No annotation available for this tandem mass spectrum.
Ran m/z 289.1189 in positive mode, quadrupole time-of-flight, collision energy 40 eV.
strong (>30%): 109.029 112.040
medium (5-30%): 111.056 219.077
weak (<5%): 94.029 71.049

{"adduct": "[M+H]+", "formula": "C15H16N2O4", "smiles": "Cc1occc1C(=O)Nc1ccnc(OC2CCOC2)c1"}
